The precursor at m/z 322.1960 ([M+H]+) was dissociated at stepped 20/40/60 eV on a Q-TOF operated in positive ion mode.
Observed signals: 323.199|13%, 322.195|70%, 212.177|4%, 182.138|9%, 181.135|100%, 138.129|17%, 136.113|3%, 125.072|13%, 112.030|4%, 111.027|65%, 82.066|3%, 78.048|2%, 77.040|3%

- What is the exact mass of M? 321.1875
- Report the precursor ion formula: C17H28N3OS+
- Major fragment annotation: 212.177 C11H22N3O+; 181.135 C10H17N2O+; 138.129 C9H16N+; 136.113 C9H14N+; 125.072 C6H9N2O+; 111.027 C6H7S+
- Assignment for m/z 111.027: C6H7S+
- Molecular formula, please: C17H27N3OS
- Rings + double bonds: 6
- In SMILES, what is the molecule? C=C(C)CN1CCC(NC(=O)N(C)Cc2ccc(C)s2)CC1
